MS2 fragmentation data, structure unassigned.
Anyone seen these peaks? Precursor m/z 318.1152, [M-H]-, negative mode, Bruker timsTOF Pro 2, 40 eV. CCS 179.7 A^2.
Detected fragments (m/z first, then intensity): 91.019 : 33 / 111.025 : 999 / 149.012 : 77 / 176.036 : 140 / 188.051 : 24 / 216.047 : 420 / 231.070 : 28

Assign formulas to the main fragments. 111.025 C6H4FO-, 91.019 C6H3O-. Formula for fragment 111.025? C6H4FO-. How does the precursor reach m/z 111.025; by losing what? C11H13NO3. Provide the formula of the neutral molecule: C17H18FNO4. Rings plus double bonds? 9. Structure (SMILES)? COc1ccc(NC(=O)C(C)Oc2ccc(F)cc2)cc1OC. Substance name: N-(3,4-dimethoxyphenyl)-2-(4-fluorophenoxy)propanamide.
